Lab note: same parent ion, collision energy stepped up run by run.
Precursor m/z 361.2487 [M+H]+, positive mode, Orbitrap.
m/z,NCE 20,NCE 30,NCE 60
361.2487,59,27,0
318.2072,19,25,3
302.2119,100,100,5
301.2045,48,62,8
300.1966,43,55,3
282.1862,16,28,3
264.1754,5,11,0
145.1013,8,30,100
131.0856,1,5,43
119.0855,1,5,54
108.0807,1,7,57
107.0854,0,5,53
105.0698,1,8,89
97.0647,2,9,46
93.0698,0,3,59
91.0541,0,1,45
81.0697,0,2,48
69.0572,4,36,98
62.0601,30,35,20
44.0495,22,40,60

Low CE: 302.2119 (C19H28NO2+) most intense. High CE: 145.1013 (C11H13+) most intense.
Major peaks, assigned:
318.2072 C19H28NO3+; 302.2119 C19H28NO2+; 301.2045 C19H27NO2+; 300.1966 C19H26NO2+; 282.1862 C19H24NO+; 145.1013 C11H13+; 131.0856 C10H11+; 119.0855 C9H11+
What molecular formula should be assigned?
C21H32N2O3
Class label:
Lipids and lipid-like molecules > Steroids and steroid derivatives > Androstane steroids
Structure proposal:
C12(C)CCC(=NOCCN)CC1C(=O)CC1C3CCC(=O)C3(C)CCC12
Q: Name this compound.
Istaroxime
